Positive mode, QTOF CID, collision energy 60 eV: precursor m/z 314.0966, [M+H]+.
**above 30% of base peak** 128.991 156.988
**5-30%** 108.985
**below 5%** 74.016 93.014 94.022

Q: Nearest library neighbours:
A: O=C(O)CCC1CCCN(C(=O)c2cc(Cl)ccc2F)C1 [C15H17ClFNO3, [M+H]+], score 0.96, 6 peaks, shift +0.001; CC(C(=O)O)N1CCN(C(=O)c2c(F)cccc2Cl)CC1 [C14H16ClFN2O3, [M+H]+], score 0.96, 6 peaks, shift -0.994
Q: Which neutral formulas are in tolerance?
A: C8H17ClFN7OS (+1.7 ppm), C15H20ClNO2S (-3.2 ppm), C15H17ClFNO3 (+3.9 ppm), C11H16ClN7S (+5.4 ppm); 52 CHNOPSFCl formulas within 10 ppm
Q: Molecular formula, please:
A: C15H17ClFNO3
Q: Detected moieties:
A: ester, amide, benzene ring, piperidine, aryl fluoride, aryl chloride
Q: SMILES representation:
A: CCOC(=O)C1CCN(C(=O)c2cc(Cl)ccc2F)CC1
Q: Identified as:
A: ethyl 1-(5-chloro-2-fluorobenzoyl)piperidine-4-carboxylate
